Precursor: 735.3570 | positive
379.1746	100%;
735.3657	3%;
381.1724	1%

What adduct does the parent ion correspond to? [2M+Na]+. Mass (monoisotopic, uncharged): 356.1848. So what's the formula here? C19H24N4O3. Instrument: Bruker timsTOF Pro 2. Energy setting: 20 eV. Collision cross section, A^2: 267.7.
